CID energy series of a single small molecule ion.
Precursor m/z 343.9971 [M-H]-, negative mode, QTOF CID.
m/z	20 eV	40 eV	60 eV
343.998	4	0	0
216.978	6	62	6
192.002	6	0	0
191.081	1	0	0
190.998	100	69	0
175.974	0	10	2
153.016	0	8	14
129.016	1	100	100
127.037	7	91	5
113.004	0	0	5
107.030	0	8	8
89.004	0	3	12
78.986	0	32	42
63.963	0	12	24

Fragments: 216.978 C8H3F2O3S-; 190.998 C7H5F2O2S-; 78.986 CH3O2S-; 63.963 O2S-
Formula: C14H10ClF2NO3S
Smiles: Fc1ccc(S(=O)(=O)CC(=O)Nc2cccc(Cl)c2)cc1F
